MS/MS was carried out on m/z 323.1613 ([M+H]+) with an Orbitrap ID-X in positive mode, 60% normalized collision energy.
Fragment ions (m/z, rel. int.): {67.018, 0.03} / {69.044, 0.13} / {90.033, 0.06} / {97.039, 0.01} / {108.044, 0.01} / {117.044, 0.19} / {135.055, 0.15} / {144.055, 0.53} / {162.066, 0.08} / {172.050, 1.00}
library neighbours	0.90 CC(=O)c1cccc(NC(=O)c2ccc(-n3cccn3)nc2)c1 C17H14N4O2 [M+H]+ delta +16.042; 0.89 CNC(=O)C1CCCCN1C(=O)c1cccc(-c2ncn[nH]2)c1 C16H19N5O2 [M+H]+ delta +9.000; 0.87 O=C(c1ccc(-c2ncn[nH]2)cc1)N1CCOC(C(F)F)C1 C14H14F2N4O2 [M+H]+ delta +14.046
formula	C17H18N6O
fragments	172.050 C9H6N3O+, 144.055 C8H6N3+, 135.055 C7H7N2O+, 117.044 C7H5N2+, 69.044 C3H5N2+
smiles	c1(C(=O)N2CCCC(c3ccn[nH]3)C2)ccc(-n2cccn2)nc1
